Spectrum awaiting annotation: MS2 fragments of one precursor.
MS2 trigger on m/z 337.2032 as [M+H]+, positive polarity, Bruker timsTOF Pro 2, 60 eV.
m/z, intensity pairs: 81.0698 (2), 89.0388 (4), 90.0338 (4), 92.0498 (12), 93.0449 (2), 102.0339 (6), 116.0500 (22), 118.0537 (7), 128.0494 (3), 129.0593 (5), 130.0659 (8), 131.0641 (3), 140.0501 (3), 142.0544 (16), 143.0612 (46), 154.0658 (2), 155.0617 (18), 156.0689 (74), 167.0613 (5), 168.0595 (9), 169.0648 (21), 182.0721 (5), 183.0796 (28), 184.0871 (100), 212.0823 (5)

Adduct [M+H]+ -> M = 337.2032 - 1.0073 = 336.1959 Da
Accurate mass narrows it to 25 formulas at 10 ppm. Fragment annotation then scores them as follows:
C18H29N2O2P -2.2 ppm, 81%
C20H24N4O +2.7 ppm, 99%
C10H22F2N10O +3.9 ppm, 62%
C12H28N6O3S +4.7 ppm, 61%
C13H21FN10 +7.3 ppm, 95%
Going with C20H24N4O here - most fragments fit it, +2.7 ppm off, RDBE 11.
Sub-formulas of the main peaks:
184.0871 C11H10N3+, loss of C9H15NO
183.0796 C13H11O+, loss of C7H14N4
156.0689 C10H8N2+, loss of C10H17N2O
143.0612 C9H7N2+, loss of C11H18N2O
116.0500 C8H6N+, loss of C12H19N3O
In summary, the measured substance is Cc1ccc(Nc2cccc(C(=O)N3CCC3C3CCCC3)c2)nn1, of composition C20H24N4O.
